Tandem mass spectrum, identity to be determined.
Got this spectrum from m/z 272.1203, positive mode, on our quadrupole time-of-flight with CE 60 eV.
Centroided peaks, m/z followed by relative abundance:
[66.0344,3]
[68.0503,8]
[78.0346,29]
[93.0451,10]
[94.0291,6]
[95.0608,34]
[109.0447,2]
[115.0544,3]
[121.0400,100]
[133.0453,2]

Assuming [M+H]+, subtracting the adduct gives 272.1203 - 1.0073 = 271.1130 Da for the neutral.
The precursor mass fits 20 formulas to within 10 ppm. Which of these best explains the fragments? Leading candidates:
C12H15F2N3O2 -0.8 ppm, 100%
C13H19FNO2P -2.7 ppm, 100%
C15H14FN3O +3.4 ppm, 100%
C8H11F2N9 +9.1 ppm, 100%
In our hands C15H14FN3O and C8H11F2N9 covered the product ions equally; we went with C15H14FN3O (+3.4 ppm, RDBE 10).
Annotated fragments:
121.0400 C6H5N2O+, loss of C9H10FN
115.0544 C9H7+, loss of C6H8FN3O
95.0608 C5H7N2+, loss of C10H8FNO
93.0451 C5H5N2+, loss of C10H10FNO
68.0503 C4H6N+, loss of C11H9FN2O
Matched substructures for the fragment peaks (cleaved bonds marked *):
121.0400 *C(=O)Nc1cccnc1
115.0544 *c1cccc(C2(*)CC2)c1
95.0608 *Nc1cccnc1
93.0451 *Nc1cccnc1
The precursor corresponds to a C15H14FN3O species with structure N(C(=O)NC1(c2cccc(F)c2)CC1)c1cccnc1.
